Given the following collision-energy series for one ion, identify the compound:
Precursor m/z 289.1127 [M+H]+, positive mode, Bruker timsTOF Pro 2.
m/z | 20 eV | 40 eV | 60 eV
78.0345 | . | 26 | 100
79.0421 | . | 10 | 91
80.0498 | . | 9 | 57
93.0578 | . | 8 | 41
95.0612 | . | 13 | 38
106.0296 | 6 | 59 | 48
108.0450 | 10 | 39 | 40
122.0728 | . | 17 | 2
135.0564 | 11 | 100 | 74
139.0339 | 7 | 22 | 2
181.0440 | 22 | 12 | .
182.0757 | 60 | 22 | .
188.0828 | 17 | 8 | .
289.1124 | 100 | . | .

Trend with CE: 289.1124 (C14H17N4OS+) dominant early, 78.0345 (C5H4N+) dominant late.
Fragments: 182.0757 C8H12N3S+, 181.0440 C8H9N2OS+, 139.0339 C6H7N2S+, 135.0564 C7H7N2O+, 122.0728 C6H8N3+, 108.0450 C6H6NO+, 106.0296 C6H4NO+, 95.0612 C5H7N2+
Formula: C14H16N4OS
Smiles: Cn1cc(C2CSCCN2C(=O)c2cccnc2)cn1
